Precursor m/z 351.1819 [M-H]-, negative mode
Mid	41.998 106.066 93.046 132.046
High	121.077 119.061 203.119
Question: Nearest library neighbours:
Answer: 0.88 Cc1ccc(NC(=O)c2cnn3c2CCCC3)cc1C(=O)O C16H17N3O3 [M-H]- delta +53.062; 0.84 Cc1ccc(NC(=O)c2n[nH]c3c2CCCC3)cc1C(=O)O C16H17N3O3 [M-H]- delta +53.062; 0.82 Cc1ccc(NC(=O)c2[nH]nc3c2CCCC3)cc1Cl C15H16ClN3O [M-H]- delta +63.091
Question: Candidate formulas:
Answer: C12H28N6O4S (-0.3 ppm), C20H24N4O2 (-2.1 ppm), C12H26ClFN8O (-2.9 ppm); 22 CHNOPSFCl formulas within 5 ppm
Question: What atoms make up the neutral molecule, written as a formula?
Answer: C20H24N4O2
Question: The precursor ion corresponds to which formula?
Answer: C20H23N4O2-
Question: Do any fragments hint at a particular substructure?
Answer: 41.998 = cyanate
Question: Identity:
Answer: N-{5-[(cyclopropylmethyl)carbamoyl]-2-methylphenyl}-4H,5H,6H,7H-pyrazolo[1,5-a]pyridine-3-carboxamide
Question: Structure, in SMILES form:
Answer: Cc1ccc(C(=O)NCC2CC2)cc1NC(=O)c1cnn2c1CCCC2
Question: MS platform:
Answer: Orbitrap ID-X
Question: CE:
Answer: NCE 60
